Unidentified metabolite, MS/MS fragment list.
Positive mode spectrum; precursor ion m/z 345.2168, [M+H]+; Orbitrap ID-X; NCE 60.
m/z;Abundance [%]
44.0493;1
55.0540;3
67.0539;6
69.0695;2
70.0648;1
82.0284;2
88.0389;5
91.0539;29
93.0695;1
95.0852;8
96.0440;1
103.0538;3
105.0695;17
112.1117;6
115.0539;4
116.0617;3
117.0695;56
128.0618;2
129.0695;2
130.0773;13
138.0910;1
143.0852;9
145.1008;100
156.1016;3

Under [M+H]+, neutral M equals 345.2168 - 1.0073 = 344.2095 Da.
Filtering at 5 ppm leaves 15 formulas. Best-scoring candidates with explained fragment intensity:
C20H28N2O3 -1.4 ppm, 100%
C14H29N6O2P +1.6 ppm, 95%
C13H25FN8O2 +3.1 ppm, 95%
C13H28N8OS -3.4 ppm, 91%
Most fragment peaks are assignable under C20H28N2O3, so it is kept (-1.4 ppm, RDBE 8).
With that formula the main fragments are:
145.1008 C11H13+, loss of C9H16N2O3
143.0852 C11H11+, loss of C9H18N2O3
130.0773 C10H10+, loss of C10H19N2O3
117.0695 C9H9+, loss of C11H20N2O3
105.0695 C8H9+, loss of C12H20N2O3
95.0852 C7H11+, loss of C13H18N2O3
91.0539 C7H7+, loss of C13H22N2O3; benzyl/tropylium
Candidate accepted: c1cccc2c1C(NC(=O)C(=O)N1CC(C)CC(CO)C1)CC2(C)C, C20H28N2O3.
